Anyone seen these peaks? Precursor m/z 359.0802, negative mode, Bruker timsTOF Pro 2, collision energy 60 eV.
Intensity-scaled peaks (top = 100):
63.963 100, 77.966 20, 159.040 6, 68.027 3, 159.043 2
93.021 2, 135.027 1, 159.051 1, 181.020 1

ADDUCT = [M-H]-
NEUTRAL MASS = 360.0868
FRAGMENTS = 77.966 NO2S-, 63.963 O2S-
FORMULA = C14H15F3N4O2S
RDBE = 8
SMILES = O=S(=O)(Cc1ccccc1C(F)(F)F)NC1CCCn2ncnc21
NAME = N-{5H,6H,7H,8H-[1,2,4]triazolo[1,5-a]pyridin-8-yl}-1-[2-(trifluoromethyl)phenyl]methanesulfonamide
